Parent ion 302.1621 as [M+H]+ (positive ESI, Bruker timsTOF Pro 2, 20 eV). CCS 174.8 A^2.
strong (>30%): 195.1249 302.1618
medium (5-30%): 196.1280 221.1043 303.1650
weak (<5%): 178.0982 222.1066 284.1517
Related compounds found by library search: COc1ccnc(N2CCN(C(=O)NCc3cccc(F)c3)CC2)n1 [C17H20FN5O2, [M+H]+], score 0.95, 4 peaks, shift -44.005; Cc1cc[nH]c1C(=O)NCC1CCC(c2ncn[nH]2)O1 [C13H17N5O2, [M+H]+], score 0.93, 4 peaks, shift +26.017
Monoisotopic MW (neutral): 301.1539
Formula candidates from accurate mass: C15H19N5O2 (+3.2 ppm), C10H20ClN9 (+6.0 ppm), C10H19F4N5O (+7.5 ppm), C8H24FN7S2 (+9.8 ppm); 22 CHNOPSFCl formulas within 10 ppm
Which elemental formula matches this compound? C15H19N5O2
Can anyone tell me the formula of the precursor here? C15H20N5O2+
RDB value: 9
Exam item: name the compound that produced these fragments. 3-methyl-N-[(3S,4S)-3-[(pyrimidin-4-yl)amino]oxan-4-yl]-1H-pyrrole-2-carboxamide
In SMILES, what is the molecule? Cc1cc[nH]c1C(=O)NC1CCOCC1Nc1ccncn1
